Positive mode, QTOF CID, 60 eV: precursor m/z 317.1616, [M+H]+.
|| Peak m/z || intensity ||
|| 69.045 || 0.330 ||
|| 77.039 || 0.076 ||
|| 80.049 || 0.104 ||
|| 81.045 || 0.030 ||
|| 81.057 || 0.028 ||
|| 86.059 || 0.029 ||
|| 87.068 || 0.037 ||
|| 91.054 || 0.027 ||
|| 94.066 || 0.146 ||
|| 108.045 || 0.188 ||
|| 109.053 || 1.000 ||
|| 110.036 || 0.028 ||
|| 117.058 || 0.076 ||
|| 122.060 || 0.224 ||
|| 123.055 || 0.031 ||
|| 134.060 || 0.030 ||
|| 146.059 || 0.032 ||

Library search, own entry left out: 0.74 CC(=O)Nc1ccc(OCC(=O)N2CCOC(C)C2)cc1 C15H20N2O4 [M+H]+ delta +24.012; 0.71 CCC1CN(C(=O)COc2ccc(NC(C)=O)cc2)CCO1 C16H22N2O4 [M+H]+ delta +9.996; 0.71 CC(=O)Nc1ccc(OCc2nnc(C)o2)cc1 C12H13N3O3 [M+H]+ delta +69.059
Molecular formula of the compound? C16H20N4O3
Formula, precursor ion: C16H21N4O3+
Note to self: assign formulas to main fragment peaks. 122.060 C7H8NO+; 108.045 C6H6NO+; 94.066 C6H8N+; 80.049 C5H6N+; 69.045 C3H5N2+
Ring/double-bond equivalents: 9
List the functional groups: amide; benzene ring; pyrazole
Write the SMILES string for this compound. CN(C)C(=O)COc1ccc(NC(=O)CCn2cccn2)cc1
Identify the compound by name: N-{4-[(dimethylcarbamoyl)methoxy]phenyl}-3-(1H-pyrazol-1-yl)propanamide
